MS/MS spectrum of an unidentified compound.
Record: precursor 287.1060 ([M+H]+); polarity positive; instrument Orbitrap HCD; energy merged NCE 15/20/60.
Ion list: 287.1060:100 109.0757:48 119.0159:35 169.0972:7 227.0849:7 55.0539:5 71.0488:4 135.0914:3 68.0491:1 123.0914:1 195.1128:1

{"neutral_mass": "286.0987", "precursor_ion": "C12H19N2O4S+", "fragments": "227.0849 C10H15N2O2S+; 169.0972 C8H13N2O2+; 135.0914 C8H11N2+; 119.0159 C4H7O2S+; 109.0757 C6H9N2+; 55.0539 C4H7+", "neutral_losses": "C2H4O2 (acetic acid) to 227.0849", "formula": "C12H18N2O4S", "rdbe": "5", "groups": "carboxylic acid, pyrazole", "smiles": "Cc1nn(C2CCS(=O)(=O)C2)c(C)c1CCC(=O)O"}
